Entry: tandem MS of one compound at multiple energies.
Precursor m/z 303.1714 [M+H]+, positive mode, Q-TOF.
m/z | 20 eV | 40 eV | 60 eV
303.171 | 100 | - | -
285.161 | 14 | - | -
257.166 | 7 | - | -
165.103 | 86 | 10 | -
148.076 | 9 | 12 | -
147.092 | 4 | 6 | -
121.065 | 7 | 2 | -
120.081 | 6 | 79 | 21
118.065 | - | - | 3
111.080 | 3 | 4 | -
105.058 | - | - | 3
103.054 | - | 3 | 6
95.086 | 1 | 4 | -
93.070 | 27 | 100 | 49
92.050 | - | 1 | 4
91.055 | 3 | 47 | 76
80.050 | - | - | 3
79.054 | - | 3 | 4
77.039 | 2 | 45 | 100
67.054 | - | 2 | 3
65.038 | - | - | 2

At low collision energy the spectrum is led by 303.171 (C17H23N2O3+); at high energy, 77.039 (C6H5+) takes over.
What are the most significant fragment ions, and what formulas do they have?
285.161 C17H21N2O2+; 165.103 C9H13N2O+; 148.076 C9H10NO+; 120.081 C8H10N+; 93.070 C7H9+; 91.055 C7H7+; 77.039 C6H5+
Give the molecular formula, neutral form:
C17H22N2O3
What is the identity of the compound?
rac-(1R,5R,6S)-6-[6-(propan-2-yl)pyridine-2-amido]bicyclo[3.2.0]heptane-3-carboxylic acid
Propose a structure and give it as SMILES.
CC(C)c1cccc(C(=O)NC2CC3CC(C(=O)O)CC32)n1
